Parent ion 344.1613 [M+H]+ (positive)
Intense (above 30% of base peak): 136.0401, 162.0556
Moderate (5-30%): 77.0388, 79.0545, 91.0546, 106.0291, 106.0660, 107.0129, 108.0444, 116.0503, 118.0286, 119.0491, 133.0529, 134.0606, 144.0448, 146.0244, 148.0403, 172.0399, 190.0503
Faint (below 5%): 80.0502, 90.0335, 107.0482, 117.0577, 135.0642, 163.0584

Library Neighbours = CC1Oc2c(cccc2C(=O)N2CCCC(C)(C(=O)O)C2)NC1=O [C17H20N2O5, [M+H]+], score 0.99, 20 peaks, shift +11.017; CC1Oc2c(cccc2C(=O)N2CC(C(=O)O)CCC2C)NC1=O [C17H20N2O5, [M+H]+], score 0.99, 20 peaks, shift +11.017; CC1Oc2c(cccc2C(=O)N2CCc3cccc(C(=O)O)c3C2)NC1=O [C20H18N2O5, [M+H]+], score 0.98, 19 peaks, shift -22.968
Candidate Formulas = C13H24F3N3O2S (-0.3 ppm), C18H21N3O4 (+2.4 ppm), C13H21F4N3O3 (+6.2 ppm); 50 CHNOPSFCl formulas within 10 ppm
Formula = C18H21N3O4
Precursor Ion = C18H22N3O4+
Fragments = 190.0503 C10H8NO3+; 162.0556 C9H8NO2+; 136.0401 C7H6NO2+
Smiles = C1CN(C(=O)c2cccc3c2OC(C)C(=O)N3)CC1N1CCCC1=O
Instrument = Bruker timsTOF Pro 2
Collision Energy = 60 eV
Ccs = 178.4
